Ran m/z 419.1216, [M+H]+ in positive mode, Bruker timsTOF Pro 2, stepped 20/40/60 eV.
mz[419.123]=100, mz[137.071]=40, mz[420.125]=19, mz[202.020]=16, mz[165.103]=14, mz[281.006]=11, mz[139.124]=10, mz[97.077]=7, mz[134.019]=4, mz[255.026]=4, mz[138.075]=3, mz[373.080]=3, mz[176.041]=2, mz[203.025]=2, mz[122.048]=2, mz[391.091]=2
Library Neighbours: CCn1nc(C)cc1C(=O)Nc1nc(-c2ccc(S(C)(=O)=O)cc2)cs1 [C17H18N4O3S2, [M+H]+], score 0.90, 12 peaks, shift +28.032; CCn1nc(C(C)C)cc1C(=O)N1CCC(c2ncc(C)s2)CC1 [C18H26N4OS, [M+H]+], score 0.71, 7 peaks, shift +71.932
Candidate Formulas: C19H22N4O3S2 (+2.4 ppm), C12H25ClFN6O3PS (+5.8 ppm), C15H25ClF6O2S (-5.9 ppm); 231 CHNOPSFCl formulas within 10 ppm
Formula: C19H22N4O3S2
Smiles: c1(C(=O)Nc2nc(-c3ccc(S(C)(=O)=O)cc3)cs2)cc(C(C)C)nn1CC
